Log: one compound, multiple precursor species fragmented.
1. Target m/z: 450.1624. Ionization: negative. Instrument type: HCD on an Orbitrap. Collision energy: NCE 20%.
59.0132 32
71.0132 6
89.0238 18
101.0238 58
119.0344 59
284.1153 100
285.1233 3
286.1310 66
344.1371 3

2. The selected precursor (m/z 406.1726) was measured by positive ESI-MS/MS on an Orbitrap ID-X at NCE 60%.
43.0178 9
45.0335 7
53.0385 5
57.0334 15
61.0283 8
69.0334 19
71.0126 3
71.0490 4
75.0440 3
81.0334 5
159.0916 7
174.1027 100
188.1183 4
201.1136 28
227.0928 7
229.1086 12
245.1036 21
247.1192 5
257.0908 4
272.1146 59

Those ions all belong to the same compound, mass 405.1642 from 450.1624 as [M+HCOO]-; 405.1653 from 406.1726 as [M+H]+.
formula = C18H23N5O6
fragments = from the [M+H]+ precursor, 272.1146 C13H14N5O2+; 245.1036 C12H13N4O2+; 229.1086 C12H13N4O+; 69.0334 C4H5O+; 57.0334 C3H5O+
class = Pteridines and derivatives
name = Roseoflavin
smiles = Cc1cc2nc3c(=O)[nH]c(=O)nc-3n(CC(O)C(O)C(O)CO)c2cc1N(C)C
